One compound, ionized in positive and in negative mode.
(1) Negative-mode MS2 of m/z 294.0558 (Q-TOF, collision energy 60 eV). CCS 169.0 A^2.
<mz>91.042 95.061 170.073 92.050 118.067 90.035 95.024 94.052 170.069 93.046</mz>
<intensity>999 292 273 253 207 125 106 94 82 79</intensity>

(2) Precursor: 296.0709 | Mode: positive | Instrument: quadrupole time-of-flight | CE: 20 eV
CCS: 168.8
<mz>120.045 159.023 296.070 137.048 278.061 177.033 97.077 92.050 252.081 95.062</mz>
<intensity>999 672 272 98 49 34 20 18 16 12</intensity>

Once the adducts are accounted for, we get 295.0631 from 294.0558 as [M-H]-, 295.0636 from 296.0709 as [M+H]+.
FORMULA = C12H13N3O4S
FRAGMENTS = from the [M+H]+ precursor, 278.061 C12H12N3O3S+; 159.023 C5H7N2O2S+; 137.048 C7H7NO2+; 120.045 C7H6NO+
SMILES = c1cc(NS(=O)(=O)c2cn(C)c(C)n2)ccc1C(=O)O
